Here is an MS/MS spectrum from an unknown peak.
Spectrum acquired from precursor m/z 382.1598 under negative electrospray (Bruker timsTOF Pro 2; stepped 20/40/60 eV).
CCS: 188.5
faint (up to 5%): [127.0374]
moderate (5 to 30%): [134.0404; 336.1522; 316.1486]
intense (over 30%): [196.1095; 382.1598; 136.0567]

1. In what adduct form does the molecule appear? [M+HCOO]-
2. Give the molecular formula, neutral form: C17H21F2N3O2
3. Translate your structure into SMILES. Fc1cc(F)ccc1CCNC(=O)NCC1CC(=O)N(C2CC2)C1
